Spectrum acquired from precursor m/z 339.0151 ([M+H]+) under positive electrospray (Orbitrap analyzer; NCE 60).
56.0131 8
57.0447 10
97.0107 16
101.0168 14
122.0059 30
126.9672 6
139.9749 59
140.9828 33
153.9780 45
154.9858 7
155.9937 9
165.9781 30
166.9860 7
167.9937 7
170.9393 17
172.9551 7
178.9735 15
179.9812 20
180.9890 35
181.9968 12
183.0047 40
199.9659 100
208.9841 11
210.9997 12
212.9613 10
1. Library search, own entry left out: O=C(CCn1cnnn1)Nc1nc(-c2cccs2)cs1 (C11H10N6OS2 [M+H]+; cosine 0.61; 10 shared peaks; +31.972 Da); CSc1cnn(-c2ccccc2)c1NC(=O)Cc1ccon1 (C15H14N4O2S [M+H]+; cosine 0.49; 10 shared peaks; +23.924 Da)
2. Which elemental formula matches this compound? C11H10N6OS3
3. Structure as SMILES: Cn1nnnc1SCC(=O)Nc1nc(-c2cccs2)cs1
